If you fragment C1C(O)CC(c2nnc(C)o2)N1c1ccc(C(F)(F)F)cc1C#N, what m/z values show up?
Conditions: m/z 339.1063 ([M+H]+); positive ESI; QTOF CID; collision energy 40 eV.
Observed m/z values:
(199.0488, 8) <C9H6F3N2+>
(227.0795, 16) <C11H10F3N2+>
(237.0643, 100) <C12H8F3N2+>
(255.0749, 27) <C12H10F3N2O+>
